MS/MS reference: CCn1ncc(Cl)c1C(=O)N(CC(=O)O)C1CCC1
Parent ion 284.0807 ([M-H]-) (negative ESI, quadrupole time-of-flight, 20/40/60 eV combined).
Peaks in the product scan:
100.9914 100
129.0223 48
284.0818 27
240.0915 21
102.0118 15
72.9730 13
110.0609 7
184.0650 7
186.0444 6
212.0597 5
73.9807 5
82.0296 3
CCS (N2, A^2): 162.6
